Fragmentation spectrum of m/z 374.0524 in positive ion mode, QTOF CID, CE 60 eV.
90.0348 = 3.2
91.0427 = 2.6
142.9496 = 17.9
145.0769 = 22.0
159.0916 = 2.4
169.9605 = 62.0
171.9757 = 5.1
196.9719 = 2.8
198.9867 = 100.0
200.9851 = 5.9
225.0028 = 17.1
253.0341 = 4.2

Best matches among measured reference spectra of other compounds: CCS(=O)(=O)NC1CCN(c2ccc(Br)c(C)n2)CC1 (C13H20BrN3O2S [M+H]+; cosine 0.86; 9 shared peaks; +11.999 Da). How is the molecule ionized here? [M+H]+. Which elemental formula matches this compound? C14H20BrN3O2S. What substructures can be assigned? sulfonamide, pyridine, piperidine, aryl bromide. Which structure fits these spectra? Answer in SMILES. Cc1nc(N2CCC(N3CCCS3(=O)=O)CC2)ccc1Br.
